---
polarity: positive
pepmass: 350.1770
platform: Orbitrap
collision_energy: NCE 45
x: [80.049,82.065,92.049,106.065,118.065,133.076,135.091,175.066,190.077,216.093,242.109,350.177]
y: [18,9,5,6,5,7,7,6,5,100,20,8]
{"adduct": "[M+H]+", "formula": "C20H20FN5", "smiles": "c1(-c2ncnc(N3CCN(Cc4ccncc4)CC3)c2F)ccccc1"}
